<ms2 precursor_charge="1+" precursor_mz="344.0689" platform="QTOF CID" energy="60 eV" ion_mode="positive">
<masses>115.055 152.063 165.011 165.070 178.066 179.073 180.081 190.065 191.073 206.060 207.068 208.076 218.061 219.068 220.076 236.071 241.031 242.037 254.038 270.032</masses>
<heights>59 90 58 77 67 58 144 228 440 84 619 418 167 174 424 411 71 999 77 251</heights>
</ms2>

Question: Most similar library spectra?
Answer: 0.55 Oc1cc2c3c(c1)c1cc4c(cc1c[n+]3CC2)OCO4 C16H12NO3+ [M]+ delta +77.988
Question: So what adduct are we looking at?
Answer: [M+H]+
Question: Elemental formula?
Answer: C18H14ClNO4
Question: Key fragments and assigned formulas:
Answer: 242.037 C14H9ClNO+; 207.068 C14H9NO+; 191.073 C14H9N+
Question: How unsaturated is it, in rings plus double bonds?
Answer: 12
Question: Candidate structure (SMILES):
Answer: O=C(O)CCOc1cccc(C=C(Cl)c2nc3ccccc3o2)c1
